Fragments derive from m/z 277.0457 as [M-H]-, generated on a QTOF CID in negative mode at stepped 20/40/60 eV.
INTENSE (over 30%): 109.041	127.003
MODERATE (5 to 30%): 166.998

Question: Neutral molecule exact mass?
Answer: 278.0525
Question: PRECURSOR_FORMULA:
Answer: C13H10FN2O2S-
Question: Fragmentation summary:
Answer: 166.998 C8H4FOS-; 127.003 C6H4FS-; 109.041 C5H5N2O-
Question: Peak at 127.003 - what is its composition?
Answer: C6H4FS-
Question: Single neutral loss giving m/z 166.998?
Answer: C5H6N2O
Question: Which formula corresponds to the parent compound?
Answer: C13H11FN2O2S
Question: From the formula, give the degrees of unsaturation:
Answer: 9
Question: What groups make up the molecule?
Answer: amide, thioether, benzene ring, pyridine, aryl fluoride
Question: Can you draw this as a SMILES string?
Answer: O=C(CSc1ccc(F)cc1)Nc1ncccc1O
